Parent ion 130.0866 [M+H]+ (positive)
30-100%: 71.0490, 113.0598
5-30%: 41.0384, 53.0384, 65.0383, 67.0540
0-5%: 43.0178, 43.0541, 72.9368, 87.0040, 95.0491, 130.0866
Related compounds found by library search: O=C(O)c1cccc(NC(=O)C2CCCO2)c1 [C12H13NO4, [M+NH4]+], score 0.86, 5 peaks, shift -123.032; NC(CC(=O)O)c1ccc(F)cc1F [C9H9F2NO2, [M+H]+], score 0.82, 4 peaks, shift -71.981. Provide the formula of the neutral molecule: C6H11NO2. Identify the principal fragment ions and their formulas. 113.0598 C6H9O2+, 71.0490 C4H7O+, 67.0540 C5H7+, 53.0384 C4H5+, 41.0384 C3H5+. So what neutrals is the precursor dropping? H3N (ammonia) to 113.0598. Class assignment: Amino acids, peptides, and analogues. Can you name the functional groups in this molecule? carboxylic acid, primary amine. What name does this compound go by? vigabatrin. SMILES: C=CC(N)CCC(=O)O. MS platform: Orbitrap ID-X. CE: NCE 15/20/60 merged.
